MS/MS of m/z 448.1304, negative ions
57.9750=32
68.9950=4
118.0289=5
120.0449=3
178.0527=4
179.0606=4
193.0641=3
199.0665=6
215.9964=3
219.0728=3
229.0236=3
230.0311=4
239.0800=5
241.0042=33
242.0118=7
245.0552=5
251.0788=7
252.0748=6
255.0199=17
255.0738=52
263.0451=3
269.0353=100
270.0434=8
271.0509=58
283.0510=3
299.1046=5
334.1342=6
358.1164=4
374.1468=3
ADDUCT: [M-H]-
CANDIDATE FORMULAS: C12H29ClN7O5PS (-0.1 ppm), C16H24FN5O7S (-0.8 ppm), C22H22F3N3O2S (-1.8 ppm), C26H24ClNO4 (-3.8 ppm), C14H29FN3O8PS (-4.5 ppm); 124 CHNOPSFCl formulas within 5 ppm
FORMULA: C22H22F3N3O2S
RDBE: 12
GROUPS: amide, methoxy, nitrile, thioether, benzene ring, pyridine, trifluoromethyl
SMILES: COc1ccc(CNC(=O)CSc2nc3c(c(C(F)(F)F)c2C#N)CCCCC3)cc1
INSTRUMENT: Orbitrap ID-X
COLLISION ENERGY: NCE 60%
